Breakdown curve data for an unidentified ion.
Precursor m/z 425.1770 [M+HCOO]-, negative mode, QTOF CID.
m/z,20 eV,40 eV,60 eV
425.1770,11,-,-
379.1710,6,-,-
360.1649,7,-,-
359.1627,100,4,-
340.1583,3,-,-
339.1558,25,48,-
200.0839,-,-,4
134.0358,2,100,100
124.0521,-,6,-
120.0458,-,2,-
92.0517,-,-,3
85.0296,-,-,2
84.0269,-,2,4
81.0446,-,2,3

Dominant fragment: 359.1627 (C17H20FN6O2-) at low energy, 134.0358 (C6H4N3O-) at high energy.
FRAGMENTS	359.1627 C17H20FN6O2-; 339.1558 C17H19N6O2-; 134.0358 C6H4N3O-
FORMULA	C17H22F2N6O2
SMILES	Cn1cc(C(=O)NCC2CCN(C(=O)c3ccnn3CC(F)F)CC2)cn1
NAME	N-({1-[1-(2,2-difluoroethyl)-1H-pyrazole-5-carbonyl]piperidin-4-yl}methyl)-1-methyl-1H-pyrazole-4-carboxamide
